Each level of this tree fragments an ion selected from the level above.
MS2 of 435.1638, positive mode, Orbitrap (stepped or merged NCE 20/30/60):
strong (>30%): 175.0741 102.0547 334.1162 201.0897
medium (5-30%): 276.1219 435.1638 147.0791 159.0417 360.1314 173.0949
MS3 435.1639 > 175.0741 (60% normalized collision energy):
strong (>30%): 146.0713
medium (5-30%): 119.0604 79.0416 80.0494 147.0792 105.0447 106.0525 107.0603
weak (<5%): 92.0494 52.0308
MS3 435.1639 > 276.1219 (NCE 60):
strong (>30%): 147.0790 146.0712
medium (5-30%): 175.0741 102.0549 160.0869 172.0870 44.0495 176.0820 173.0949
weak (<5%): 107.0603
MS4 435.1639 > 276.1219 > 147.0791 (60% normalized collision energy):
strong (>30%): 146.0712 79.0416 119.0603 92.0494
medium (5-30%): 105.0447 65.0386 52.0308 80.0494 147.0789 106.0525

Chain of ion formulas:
C21H22F3N4O3+ -(C12H13F3NO2)-> C9H9N3O+
- Which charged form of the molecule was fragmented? [M+H]+
- Molecular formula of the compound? C21H21F3N4O3
- Structural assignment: Cc1nc2ccc(NCc3cccc(C(F)(F)F)c3)cc2n(CCNC(=O)CO)c1=O
